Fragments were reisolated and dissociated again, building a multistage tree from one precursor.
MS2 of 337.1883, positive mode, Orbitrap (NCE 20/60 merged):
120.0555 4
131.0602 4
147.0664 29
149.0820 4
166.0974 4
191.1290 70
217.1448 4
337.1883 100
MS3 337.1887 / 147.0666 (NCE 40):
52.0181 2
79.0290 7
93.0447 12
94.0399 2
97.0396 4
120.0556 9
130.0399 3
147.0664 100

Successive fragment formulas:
C17H21N8+, minus C10H14N4 gives C7H7N4+
{"adduct": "[M+H]+", "formula": "C17H20N8", "smiles": "C1CN(c2nccc(N3CCCC3)n2)CCN1c1nccnc1C#N"}
